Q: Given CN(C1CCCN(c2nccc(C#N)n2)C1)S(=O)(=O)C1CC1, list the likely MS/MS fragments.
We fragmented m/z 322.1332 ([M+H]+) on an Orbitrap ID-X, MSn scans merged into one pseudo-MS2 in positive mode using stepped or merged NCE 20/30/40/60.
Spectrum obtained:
**Major, above 30% of base peak** 159.0665 [C8H7N4+]; 187.0978 [C10H11N4+]
**Moderate, 5-30%** 55.0542 [C4H7+]; 67.0542 [C5H7+]; 106.0398 [C5H4N3+]; 122.0347; 133.0507 [C6H5N4+]
**Minor, below 5%** 52.0182; 53.0134; 65.0385 [C5H5+]; 79.0289 [C4H3N2+]; 95.0238; 121.0508 [C5H5N4+]; 131.0351 [C6H3N4+]; 132.0555 [C7H6N3+]; 322.1333 [C14H20N5O2S+]
